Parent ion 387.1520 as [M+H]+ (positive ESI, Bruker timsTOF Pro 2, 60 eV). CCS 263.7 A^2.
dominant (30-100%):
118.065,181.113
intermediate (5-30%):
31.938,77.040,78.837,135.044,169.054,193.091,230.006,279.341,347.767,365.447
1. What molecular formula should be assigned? C21H20F2N2O3
2. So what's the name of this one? 1-{1-[2-(difluoromethoxy)benzoyl]pyrrolidine-2-carbonyl}-2,3-dihydro-1H-indole
3. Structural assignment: O=C(C1CCCN1C(=O)c1ccccc1OC(F)F)N1CCc2ccccc21
